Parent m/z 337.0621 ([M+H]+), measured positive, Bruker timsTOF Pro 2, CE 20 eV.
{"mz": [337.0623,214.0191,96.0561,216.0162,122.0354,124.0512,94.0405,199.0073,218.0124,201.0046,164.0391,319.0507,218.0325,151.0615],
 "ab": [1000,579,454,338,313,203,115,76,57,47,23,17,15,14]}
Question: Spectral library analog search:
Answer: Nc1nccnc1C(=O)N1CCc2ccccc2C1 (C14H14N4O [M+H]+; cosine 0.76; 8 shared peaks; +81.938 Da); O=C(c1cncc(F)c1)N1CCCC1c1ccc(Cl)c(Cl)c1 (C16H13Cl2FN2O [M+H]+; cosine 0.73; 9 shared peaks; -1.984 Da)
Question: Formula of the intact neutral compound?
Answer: C15H14Cl2N4O
Question: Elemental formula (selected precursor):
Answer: C15H15Cl2N4O+
Question: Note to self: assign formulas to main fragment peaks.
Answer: 214.0191 C10H10Cl2N+, 199.0073 C10H9Cl2+, 124.0512 C5H6N3O+, 122.0354 C5H4N3O+, 96.0561 C4H6N3+, 94.0405 C4H4N3+
Question: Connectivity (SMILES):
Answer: CC1c2cc(Cl)c(Cl)cc2CCN1C(=O)c1nccnc1N
